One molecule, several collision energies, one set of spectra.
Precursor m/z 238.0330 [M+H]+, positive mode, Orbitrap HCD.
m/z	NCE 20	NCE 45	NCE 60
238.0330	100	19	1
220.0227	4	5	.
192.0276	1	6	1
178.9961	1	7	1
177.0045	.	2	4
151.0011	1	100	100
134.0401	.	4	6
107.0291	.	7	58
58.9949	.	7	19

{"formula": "C11H8FNO2S", "smiles": "Cc1nc(C(=O)O)c(-c2ccc(F)cc2)s1"}
